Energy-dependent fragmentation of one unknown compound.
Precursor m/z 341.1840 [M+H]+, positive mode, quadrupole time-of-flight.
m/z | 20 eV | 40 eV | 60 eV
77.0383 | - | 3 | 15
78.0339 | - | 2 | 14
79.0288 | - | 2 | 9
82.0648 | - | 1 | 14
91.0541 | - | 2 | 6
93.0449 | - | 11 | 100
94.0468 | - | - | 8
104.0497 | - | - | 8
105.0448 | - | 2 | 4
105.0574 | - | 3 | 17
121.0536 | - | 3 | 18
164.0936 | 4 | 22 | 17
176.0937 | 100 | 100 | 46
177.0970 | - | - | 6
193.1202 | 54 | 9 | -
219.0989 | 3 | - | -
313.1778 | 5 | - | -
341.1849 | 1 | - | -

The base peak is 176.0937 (C8H10N5+) when the collision energy is low and 93.0449 (C5H5N2+) when it is high.
fragments: 193.1202 C8H13N6+, 176.0937 C8H10N5+, 164.0936 C7H10N5+, 105.0574 C7H7N+, 93.0449 C5H5N2+, 82.0648 C5H8N+, 78.0339 C5H4N+, 77.0383 C6H5+
formula: C16H20N8O
smiles: C#CCCC1(CCC(=O)NCc2nnc3ccc(N(C)C)nn23)N=N1
